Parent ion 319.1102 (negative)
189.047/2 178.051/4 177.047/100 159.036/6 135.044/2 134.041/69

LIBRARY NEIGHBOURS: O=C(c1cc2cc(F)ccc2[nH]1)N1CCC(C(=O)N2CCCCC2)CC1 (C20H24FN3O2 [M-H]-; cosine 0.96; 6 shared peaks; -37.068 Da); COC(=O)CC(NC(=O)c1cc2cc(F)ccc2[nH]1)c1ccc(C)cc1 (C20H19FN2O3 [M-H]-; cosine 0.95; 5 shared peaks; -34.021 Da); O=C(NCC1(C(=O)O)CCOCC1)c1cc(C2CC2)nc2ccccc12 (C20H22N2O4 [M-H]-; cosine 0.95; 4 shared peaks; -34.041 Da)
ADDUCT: [M-H]-
FORMULA: C16H17FN2O4
FRAGMENTS: 177.047 C9H6FN2O-, 159.036 C9H4FN2-, 134.041 C8H5FN-
SMILES: c12ccc(F)cc1cc(C(=O)N1CCC(O)(C(=O)OC)CC1)[nH]2
INSTRUMENT: Bruker timsTOF Pro 2
COLLISION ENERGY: 40 eV
CCS: 176.9
